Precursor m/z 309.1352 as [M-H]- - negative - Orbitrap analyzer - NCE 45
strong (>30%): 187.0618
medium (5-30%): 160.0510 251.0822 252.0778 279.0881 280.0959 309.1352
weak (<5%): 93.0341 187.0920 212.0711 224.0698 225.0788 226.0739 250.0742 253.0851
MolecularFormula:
C17H18N4O2
Groups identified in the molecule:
ketone, aniline nitrogen, benzene ring
What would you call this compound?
9-(4-ethoxyphenyl)-5,6,7,9-tetrahydro[1,2,4]triazolo[5,1-b]quinazolin-8(4H)-one
Suggested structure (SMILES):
CCOc1ccc(C2C3=C(CCCC3=O)Nc3ncnn32)cc1
